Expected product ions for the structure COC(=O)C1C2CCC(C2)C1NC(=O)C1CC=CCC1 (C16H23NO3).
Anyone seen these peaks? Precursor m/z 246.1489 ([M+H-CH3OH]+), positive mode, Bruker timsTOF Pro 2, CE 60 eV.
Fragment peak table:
> 65.0389|45
> 67.0542|14
> 72.0448|7
> 77.0386|50
> 79.0544|100
> 81.0702|95
> 91.0545|25
> 93.0337|84
> 93.0699|9
> 94.0654|3
> 96.0444|10
> 110.0606|16
> 121.0654|16
> 138.0926|3
Ion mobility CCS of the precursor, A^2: 155.5
